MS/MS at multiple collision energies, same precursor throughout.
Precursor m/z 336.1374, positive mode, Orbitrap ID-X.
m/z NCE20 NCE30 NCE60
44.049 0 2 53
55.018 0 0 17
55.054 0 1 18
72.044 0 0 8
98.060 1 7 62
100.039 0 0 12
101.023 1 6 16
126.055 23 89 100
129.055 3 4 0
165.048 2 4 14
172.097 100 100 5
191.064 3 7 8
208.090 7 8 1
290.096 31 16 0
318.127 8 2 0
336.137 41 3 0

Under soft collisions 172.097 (C8H14NO3+) leads; under hard collisions 126.055 (C6H8NO2+) leads.
Ion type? [M+H]+
Fragmentation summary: 290.096 C14H16N3O2S+, 172.097 C8H14NO3+, 165.048 C8H9N2S+, 126.055 C6H8NO2+, 101.023 C4H5O3+, 100.039 C4H6NO2+, 98.060 C5H8NO+, 55.054 C4H7+
Molecular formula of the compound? C16H21N3O3S
Report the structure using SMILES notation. CCOC(=O)CCC(=O)NCCn1nc(-c2cccs2)cc1C
